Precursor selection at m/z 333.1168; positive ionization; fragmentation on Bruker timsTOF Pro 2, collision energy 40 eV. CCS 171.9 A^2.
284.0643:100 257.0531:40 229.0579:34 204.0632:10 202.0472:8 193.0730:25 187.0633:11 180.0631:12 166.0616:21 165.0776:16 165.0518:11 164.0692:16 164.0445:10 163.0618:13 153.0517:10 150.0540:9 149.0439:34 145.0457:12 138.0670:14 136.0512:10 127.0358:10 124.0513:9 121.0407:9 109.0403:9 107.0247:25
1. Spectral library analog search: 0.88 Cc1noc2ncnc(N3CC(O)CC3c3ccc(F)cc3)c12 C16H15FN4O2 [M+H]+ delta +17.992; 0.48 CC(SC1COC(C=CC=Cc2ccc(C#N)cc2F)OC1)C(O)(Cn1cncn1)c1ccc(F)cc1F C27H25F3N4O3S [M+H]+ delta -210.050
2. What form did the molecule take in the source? [M+H]+
3. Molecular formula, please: C16H14F2N4O2
4. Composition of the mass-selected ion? C16H15F2N4O2+
5. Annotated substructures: alcohol; benzene ring; pyrrolidine; pyrimidine; aryl fluoride
6. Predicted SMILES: Cc1noc2ncnc(N3CC(O)CC3c3cc(F)ccc3F)c12
